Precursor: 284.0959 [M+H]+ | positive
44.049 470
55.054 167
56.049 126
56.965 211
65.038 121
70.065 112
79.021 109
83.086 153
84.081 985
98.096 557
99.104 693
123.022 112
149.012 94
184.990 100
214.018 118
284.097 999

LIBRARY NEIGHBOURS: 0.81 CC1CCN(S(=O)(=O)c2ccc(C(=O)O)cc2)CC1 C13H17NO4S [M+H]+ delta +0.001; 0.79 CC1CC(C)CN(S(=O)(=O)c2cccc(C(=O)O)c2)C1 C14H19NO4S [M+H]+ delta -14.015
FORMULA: C13H17NO4S
SMILES: CC1CCCN(S(=O)(=O)c2ccc(C(=O)O)cc2)C1
INSTRUMENT: Orbitrap ID-X
COLLISION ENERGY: stepped or merged NCE 20/30/60
